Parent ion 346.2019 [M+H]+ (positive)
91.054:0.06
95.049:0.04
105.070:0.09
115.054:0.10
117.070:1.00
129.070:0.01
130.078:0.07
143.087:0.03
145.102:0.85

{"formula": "C20H27NO4", "precursor_ion": "C20H28NO4+", "fragments": "145.102 C11H13+, 130.078 C10H10+, 117.070 C9H9+, 115.054 C9H7+, 105.070 C8H9+, 95.049 C6H7O+, 91.054 C7H7+", "smiles": "Cc1ccccc1C1(C(=O)NCC(C(=O)O)C2CCOCC2)CCC1", "instrument": "Bruker timsTOF Pro 2", "collision_energy": "40 eV", "ccs": "180.1"}
